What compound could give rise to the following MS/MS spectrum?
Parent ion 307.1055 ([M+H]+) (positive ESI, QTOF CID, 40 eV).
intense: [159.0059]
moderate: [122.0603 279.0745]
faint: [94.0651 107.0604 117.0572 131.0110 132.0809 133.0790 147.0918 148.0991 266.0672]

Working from [M+H]+: M = 307.1055 - 1.0073 = 306.0982 Da.
Elemental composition C16H13F3N2O (+0.7 ppm, RDBE 10), picked from 53 formulas within 10 ppm.
Annotated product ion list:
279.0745 C14H10F3N2O+, loss of ethylene (C2H4)
159.0059 C7H2F3O+, loss of C9H12N2
147.0918 C9H11N2+, loss of C7H3F3O
132.0809 C9H10N+, loss of C7H4F3NO
Substructures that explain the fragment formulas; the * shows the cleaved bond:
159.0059 *C(=O)c1ccc(F)c(F)c1F
147.0918 *Nc1ccc2c(c1)CCCN2
132.0809 *c1ccc2c(c1)CCCN2
Answer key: 2,3,4-trifluoro-N-(1,2,3,4-tetrahydroquinolin-6-yl)benzamide (C16H13F3N2O); SMILES O=C(Nc1ccc2c(c1)CCCN2)c1ccc(F)c(F)c1F
